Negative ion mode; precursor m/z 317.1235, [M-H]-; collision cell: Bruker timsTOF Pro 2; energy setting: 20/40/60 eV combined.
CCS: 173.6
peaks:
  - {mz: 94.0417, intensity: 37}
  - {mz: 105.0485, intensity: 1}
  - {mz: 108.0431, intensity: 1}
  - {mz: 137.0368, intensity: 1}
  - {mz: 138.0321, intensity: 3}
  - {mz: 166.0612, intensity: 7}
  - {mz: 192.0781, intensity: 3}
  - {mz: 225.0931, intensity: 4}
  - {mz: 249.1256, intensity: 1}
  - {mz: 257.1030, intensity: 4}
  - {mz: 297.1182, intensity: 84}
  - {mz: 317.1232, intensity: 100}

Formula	C13H17F3N4O2
Precursor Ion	C13H16F3N4O2-
Fragments	297.1182 C13H15F2N4O2-, 257.1030 C11H12F3N4-, 166.0612 C7H8N3O2-, 138.0321 C5H4N3O2-
Neutral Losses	FH (hydrogen fluoride) to 297.1182
Smiles	N(c1ccnc(C(=O)OCC)n1)C1CCN(CC(F)(F)F)C1
